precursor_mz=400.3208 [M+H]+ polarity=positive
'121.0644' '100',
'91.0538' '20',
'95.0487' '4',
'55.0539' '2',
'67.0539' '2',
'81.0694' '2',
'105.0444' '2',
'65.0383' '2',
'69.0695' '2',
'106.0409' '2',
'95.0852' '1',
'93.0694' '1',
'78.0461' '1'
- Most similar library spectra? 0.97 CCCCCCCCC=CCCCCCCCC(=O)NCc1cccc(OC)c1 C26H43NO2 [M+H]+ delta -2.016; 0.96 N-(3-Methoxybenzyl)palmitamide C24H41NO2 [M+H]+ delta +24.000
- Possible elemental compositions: C16H39F2N7O2 (+0.5 ppm), C26H41NO2 (-0.5 ppm), C19H41N7S (-2.2 ppm); 7 CHNOPSFCl formulas within 5 ppm
- What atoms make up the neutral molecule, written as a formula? C26H41NO2
- Major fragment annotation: 121.0644 C8H9O+, 95.0487 C6H7O+, 91.0538 C7H7+
- What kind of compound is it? Benzenoids > Phenol ethers
- Structural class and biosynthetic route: Fatty acids / Fatty amides / N-acyl amines
- Substance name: (9Z,12Z)-N-(3-Methoxybenzyl)Octadeca-9,12-Dienamide
- Translate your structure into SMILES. CCCCCC=CCC=CCCCCCCCC(=O)NCc1cccc(OC)c1
- Natural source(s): Lepidium meyenii
- Instrument: Orbitrap ID-X
- CE: NCE 60%
